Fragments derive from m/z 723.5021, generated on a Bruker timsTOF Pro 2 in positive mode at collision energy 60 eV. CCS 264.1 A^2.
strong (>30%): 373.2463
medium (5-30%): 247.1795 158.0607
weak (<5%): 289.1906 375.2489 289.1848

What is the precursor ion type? [2M+Na]+. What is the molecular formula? C20H34N2O3. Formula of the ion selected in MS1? C40H68N4NaO6+. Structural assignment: CC(=O)N1CCCCCC1C1CCN(C(=O)CC2(O)CCCC2)CC1.
